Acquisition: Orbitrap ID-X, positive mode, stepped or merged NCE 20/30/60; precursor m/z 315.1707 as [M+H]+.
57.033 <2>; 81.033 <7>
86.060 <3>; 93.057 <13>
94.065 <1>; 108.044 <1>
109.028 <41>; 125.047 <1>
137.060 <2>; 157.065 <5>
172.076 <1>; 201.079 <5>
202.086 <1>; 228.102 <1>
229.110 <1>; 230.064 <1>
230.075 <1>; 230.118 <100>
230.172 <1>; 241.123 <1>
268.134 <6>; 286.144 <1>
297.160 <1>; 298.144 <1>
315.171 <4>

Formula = C18H22N2O3
Precursor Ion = C18H23N2O3+
Fragments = 268.134 C17H18NO2+; 230.118 C14H16NO2+; 109.028 C6H5O2+; 93.057 C6H7N+; 81.033 C5H5O+
Rdbe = 9
Smiles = O=C(Nc1ccc(Oc2ccc(OCC)cc2)cc1)C(C)CN
